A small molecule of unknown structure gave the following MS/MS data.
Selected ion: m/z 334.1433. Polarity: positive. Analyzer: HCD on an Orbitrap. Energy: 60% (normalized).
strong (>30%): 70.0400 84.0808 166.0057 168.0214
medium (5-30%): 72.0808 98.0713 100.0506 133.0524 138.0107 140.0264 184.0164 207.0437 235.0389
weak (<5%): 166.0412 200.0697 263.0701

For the [M+H]+ case the neutral comes to 334.1433 - 1.0073 = 333.1360 Da.
Elemental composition C16H20ClN5O (+1.2 ppm, RDBE 9), picked from 27 formulas within 5 ppm.
What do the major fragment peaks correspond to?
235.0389 C10H8ClN4O+, loss of C6H13N
207.0437 C9H8ClN4+, loss of C7H13NO
168.0214 C8H7ClNO+, loss of C8H14N4
166.0057 C8H5ClNO+, loss of C8H16N4
140.0264 C7H7ClN+, loss of C9H14N4O
138.0107 C7H5ClN+, loss of C9H16N4O
98.0713 C4H8N3+, loss of C12H13ClN2O
72.0808 C4H10N+, loss of C12H11ClN4O
70.0400 C2H4N3+, loss of C14H17ClN2O
Cleaved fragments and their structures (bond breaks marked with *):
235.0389 *C(=O)c1cc(Cl)ccc1NCc1ncnn1*
207.0437 *c1cc(Cl)ccc1NCc1ncnn1*
168.0214 *CNc1ccc(Cl)cc1C(*)=O
166.0057 *CNc1ccc(Cl)cc1C(*)=O
Output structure CCn1ncnc1CNc1ccc(Cl)cc1C(=O)N1CCCC1, formula C16H20ClN5O.
